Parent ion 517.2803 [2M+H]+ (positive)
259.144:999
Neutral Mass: 258.1368
Formula: C15H18N2O2
Precursor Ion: C30H37N4O4+
Instrument: Bruker timsTOF Pro 2
Collision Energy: 20 eV
Ccs: 224.6
